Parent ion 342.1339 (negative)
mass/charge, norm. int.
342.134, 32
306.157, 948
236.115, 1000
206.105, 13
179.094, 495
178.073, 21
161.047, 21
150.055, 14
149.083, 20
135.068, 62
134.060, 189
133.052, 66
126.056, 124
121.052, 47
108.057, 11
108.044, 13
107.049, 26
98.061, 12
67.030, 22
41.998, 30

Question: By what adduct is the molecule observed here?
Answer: [M+Cl]-
Question: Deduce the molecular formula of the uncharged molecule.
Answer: C14H21N5O3
Question: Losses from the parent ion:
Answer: ClH (hydrogen chloride) to 306.157
Question: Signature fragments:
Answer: 41.998 = cyanate
Question: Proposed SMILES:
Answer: CCCC(=O)NCC(=O)Nc1cnc(N2CCOCC2)nc1
Question: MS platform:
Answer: Orbitrap ID-X, MSn scans merged into one pseudo-MS2
Question: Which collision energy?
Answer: stepped or merged NCE 15/20/40/60
